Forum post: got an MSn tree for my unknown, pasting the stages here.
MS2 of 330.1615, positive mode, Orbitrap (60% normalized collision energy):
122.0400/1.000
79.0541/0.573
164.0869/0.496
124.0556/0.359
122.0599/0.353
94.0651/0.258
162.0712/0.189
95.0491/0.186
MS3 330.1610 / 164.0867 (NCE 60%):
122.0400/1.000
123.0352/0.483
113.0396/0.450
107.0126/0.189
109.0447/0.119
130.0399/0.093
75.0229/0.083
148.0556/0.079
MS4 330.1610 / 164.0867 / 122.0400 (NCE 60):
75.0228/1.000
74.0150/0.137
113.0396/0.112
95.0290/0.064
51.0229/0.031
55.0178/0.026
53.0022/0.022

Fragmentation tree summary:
C18H21FN3O2+, minus C8H10N2O2 gives C10H11FN+, minus C3H6 gives C7H5FN+
1. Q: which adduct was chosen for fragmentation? [M+H]+
2. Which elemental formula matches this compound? C18H20FN3O2
3. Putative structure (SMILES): C1CN(c2ccccc2F)CC1NC(=O)c1cc(CC)[nH]c(=O)c1
